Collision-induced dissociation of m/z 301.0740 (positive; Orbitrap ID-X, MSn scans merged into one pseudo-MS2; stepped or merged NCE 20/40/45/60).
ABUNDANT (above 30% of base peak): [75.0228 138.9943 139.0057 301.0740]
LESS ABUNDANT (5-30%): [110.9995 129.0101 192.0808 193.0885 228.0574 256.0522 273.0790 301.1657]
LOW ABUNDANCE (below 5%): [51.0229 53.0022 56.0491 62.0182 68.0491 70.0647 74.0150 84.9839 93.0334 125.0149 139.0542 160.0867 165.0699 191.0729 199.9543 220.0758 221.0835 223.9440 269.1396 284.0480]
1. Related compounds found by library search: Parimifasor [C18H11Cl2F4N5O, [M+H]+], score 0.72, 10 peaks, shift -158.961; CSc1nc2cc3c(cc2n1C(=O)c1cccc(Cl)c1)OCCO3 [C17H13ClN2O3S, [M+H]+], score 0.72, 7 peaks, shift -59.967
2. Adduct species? [M+H]+
3. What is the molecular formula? C16H13ClN2O2
4. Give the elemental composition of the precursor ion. C16H14ClN2O2+
5. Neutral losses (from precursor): CO (carbon monoxide) to 273.0790
6. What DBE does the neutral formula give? 11
7. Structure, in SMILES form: N#Cc1c(N2CCCC2)cc(-c2ccc(Cl)cc2)oc1=O
